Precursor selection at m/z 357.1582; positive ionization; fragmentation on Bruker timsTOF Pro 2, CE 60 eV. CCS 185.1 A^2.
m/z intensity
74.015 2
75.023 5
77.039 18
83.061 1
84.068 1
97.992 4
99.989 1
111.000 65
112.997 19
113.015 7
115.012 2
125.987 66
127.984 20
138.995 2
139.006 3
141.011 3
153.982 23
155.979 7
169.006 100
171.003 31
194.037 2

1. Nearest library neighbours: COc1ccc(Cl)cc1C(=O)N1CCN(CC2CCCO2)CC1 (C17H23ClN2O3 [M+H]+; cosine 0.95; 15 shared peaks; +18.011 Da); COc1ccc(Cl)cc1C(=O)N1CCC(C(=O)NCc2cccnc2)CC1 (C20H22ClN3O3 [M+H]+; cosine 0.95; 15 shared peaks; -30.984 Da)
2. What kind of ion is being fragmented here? [M+H]+
3. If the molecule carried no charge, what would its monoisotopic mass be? 356.1503
4. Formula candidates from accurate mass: C17H25ClN2O4 (+1.8 ppm), C15H22ClFN6O (-5.2 ppm), C12H25FN4O5S (-5.7 ppm), C16H28ClF2O2P (+7.2 ppm), C22H25ClO2 (-9.5 ppm); 69 CHNOPSFCl formulas within 10 ppm
5. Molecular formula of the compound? C17H25ClN2O4
6. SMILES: COCC(COC)N1CCN(C(=O)c2cc(Cl)ccc2OC)CC1
7. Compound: 1-(5-chloro-2-methoxybenzoyl)-4-(1,3-dimethoxypropan-2-yl)piperazine
